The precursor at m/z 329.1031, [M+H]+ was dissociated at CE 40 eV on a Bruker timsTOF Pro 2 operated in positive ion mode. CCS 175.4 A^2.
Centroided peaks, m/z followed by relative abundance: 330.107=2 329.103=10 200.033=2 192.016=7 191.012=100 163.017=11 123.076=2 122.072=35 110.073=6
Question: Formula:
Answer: C14H12F4N4O
Question: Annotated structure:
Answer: O=C(NCc1nnc2n1CCC2)c1ccc(F)c(C(F)(F)F)c1
